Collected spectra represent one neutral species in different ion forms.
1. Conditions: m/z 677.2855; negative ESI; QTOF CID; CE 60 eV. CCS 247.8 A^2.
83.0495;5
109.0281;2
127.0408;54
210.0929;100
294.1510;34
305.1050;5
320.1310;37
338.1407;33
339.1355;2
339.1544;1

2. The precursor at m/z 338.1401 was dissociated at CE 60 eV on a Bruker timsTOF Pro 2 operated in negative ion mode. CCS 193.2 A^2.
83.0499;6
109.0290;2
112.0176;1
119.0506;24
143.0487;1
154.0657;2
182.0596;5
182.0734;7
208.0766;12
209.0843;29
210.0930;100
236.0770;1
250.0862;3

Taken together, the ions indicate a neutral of 339.1464 from 677.2855 as [2M-H]-; 339.1474 from 338.1401 as [M-H]-.
formula: C20H21NO4
fragments: from the [M-H]- precursor, 210.0930 C14H12NO-; 208.0766 C14H10NO-; 182.0734 C13H10O-; 119.0506 C8H7O-; 83.0499 C5H7O-
smiles: CC(C)(CC(=O)Nc1cccc(-c2ccc3c(c2)CCO3)c1)C(=O)O
name: 3-{[3-(2,3-dihydro-1-benzofuran-5-yl)phenyl]carbamoyl}-2,2-dimethylpropanoic acid
